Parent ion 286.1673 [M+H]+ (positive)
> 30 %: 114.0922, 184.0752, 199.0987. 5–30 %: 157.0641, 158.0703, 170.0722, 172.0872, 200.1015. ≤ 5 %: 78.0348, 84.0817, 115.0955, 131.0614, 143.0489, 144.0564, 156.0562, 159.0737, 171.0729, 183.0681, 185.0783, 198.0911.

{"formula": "C15H19N5O", "fragments": "199.0987 C11H11N4+, 183.0681 C10H7N4+, 172.0872 C10H10N3+, 170.0722 C10H8N3+, 158.0703 C9H8N3+, 131.0614 C8H7N2+, 114.0922 C6H12NO+, 84.0817 C5H10N+", "neutral_losses": "C4H9NO (morpholine) to 199.0987", "groups": "tertiary amine, nitrile, pyridine, morpholine, imidazole", "smiles": "CN(CCN1CCOCC1)c1nc2ccccn2c1C#N", "instrument": "Bruker timsTOF Pro 2", "collision_energy": "40 eV", "ccs": "166.0"}
